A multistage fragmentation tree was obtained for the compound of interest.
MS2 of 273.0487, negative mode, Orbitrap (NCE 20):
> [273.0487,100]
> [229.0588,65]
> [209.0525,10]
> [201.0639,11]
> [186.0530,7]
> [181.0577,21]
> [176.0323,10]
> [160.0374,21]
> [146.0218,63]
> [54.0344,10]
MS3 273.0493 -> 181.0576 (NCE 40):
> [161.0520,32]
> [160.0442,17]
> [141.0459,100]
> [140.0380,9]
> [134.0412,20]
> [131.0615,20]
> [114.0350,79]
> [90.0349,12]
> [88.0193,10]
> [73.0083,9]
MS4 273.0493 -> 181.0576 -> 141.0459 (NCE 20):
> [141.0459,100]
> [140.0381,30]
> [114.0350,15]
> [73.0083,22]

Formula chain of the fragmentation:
C11H8F3N2O3- -(C2HFO3)-> C9H7F2N2- -(F2H2)-> C9H5N2-
1. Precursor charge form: [M-H]-
2. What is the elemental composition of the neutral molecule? C11H9F3N2O3
3. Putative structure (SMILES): O=C(O)C1(NC(=O)c2ccc(C(F)(F)F)cn2)CC1
